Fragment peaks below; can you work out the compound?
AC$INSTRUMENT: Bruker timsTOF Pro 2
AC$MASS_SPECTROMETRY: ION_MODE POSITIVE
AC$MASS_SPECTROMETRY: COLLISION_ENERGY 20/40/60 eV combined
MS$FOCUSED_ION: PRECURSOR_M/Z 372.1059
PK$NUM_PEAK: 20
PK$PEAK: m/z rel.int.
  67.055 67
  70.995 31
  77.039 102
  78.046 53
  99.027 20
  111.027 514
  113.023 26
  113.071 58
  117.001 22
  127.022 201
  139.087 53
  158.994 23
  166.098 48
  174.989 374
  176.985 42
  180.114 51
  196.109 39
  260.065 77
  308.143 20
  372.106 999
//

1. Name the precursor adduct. [M+H]+
2. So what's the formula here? C15H21N3O4S2
3. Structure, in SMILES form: Cc1cc(S(=O)(=O)N2CCOC(c3nnc(C(C)C)o3)C2)c(C)s1
